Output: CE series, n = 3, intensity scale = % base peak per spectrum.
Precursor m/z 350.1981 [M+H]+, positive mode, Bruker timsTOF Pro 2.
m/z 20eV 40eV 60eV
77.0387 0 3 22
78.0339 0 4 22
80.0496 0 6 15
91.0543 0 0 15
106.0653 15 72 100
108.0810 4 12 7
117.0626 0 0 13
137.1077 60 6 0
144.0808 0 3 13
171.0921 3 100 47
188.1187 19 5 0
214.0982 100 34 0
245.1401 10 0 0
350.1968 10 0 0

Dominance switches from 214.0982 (C12H12N3O+) to 106.0653 (C7H8N+) across the collision energy range.
{"formula": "C20H23N5O", "smiles": "CC(c1cccnc1)N(C)C(=O)NCCc1ccn(-c2ccccc2)n1", "name": "1-methyl-3-[2-(1-phenyl-1H-pyrazol-3-yl)ethyl]-1-[1-(pyridin-3-yl)ethyl]urea"}
